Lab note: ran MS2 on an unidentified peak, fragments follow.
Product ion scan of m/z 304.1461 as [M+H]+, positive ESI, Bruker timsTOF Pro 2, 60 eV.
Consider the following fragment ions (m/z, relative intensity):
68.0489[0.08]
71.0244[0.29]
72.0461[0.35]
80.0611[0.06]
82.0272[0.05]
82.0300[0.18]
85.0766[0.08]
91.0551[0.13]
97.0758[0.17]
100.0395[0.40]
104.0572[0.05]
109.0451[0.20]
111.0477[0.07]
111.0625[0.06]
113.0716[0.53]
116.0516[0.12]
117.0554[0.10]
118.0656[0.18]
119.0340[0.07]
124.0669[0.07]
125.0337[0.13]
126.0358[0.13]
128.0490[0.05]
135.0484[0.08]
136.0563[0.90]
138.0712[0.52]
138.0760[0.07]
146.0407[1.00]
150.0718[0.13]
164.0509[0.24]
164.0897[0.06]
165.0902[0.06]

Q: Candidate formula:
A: C16H18FN3O2
Q: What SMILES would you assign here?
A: CC(C)c1nnc(CCC(=O)N2CCc3cc(F)ccc32)o1
